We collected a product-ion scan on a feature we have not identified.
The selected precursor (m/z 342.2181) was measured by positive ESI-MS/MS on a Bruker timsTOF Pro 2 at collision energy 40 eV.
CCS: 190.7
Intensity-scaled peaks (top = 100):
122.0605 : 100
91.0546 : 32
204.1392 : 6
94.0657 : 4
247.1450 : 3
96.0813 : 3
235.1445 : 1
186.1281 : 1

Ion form [M+H]+; neutral M computed as 342.2181 - 1.0073 = 341.2108.
My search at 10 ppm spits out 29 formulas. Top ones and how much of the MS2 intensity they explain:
C13H27N9S -0.6 ppm, 100%
C20H27N3O2 +1.5 ppm, 100%
C15H28ClN7 +4.0 ppm, 99%
C13H24FN9O +6.0 ppm, 100%
C15H25F2N7 -9.2 ppm, 99%
Fragments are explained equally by C20H27N3O2 and C13H27N9S; identified formula C20H27N3O2 (+1.5 ppm, RDBE 9).
Explaining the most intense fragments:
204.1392 C13H18NO+, loss of C7H10N2O
122.0605 C7H8NO+, loss of C13H20N2O
94.0657 C6H8N+, loss of C14H20N2O2
91.0546 C7H7+, loss of C13H21N3O2; benzyl/tropylium
Fragment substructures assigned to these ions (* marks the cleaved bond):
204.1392 *C1CN(Cc2ccccc2)CCC1CO
122.0605 *C(=O)c1ccc(C)n1C
94.0657 *c1ccc(C)n1C
91.0546 *Cc1ccccc1
Result: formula C20H27N3O2, SMILES Cc1ccc(C(=O)NC2CN(Cc3ccccc3)CCC2CO)n1C
